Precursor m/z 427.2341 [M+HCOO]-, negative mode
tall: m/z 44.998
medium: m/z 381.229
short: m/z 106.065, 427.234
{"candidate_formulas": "C19H34ClF3N2 (-1.0 ppm), C22H38OS2 (-1.3 ppm), C19H36F2O3S (+1.5 ppm), C22H30N4O2 (-2.6 ppm), C17H33F3N4S (-5.0 ppm); 24 CHNOPSFCl formulas within 5 ppm", "formula": "C22H30N4O2", "neutral_losses": "CH2O2 (formic acid from the adduct) to 381.229", "smiles": "COc1ccc(C(CNC(=O)Nc2cccc(C)c2)N2CCN(C)CC2)cc1", "instrument": "Orbitrap ID-X", "collision_energy": "15% (normalized)"}
